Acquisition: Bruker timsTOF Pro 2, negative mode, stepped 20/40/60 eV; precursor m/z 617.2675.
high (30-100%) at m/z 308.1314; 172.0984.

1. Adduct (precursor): [2M-H]-
2. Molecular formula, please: C16H20FNO4
3. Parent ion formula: C32H39F2N2O8-
4. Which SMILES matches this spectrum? O=C(Cc1ccccc1F)NCC(C(=O)O)C1CCOCC1
